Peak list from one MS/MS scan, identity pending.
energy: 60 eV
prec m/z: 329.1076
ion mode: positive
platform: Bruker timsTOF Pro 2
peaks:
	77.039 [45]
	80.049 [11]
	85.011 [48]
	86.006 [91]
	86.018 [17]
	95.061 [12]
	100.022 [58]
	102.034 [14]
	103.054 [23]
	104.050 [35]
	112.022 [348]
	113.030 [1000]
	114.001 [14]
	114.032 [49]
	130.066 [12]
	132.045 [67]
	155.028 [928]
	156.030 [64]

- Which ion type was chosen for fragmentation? [M+H]+
- What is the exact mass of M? 328.0994
- What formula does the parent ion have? C16H17N4O2S+
- Assign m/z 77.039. C6H5+
- Any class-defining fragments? 77.039 = phenyl
- Neutral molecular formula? C16H16N4O2S
- Inferred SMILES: Cc1ncsc1CNC(=O)N1CC(Oc2ccc(C#N)cc2)C1
